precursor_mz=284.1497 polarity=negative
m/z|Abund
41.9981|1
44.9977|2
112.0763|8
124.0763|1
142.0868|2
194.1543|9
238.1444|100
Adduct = [M+HCOO]-
Neutral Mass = 239.1521
Formula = C13H21NO3
Fragments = 238.1444 C13H20NO3-, 194.1543 C12H20NO-, 112.0763 C6H10NO-
Neutral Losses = CH2O2 (formic acid from the adduct) to 238.1444
Smiles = O=C(O)C1CCC(NC(=O)C2CCCC2)CC1
Instrument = Orbitrap ID-X
Collision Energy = stepped or merged NCE 15/20/60
